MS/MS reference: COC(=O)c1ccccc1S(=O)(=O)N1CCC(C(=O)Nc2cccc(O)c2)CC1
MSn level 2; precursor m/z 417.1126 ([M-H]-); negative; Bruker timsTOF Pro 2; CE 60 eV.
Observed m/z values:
- 181.9921;100%
- 156.0122;12%
- 92.0510;12%
- 108.0457;9%
- 107.0377;8%
- 134.0255;7%
- 122.0614;3%
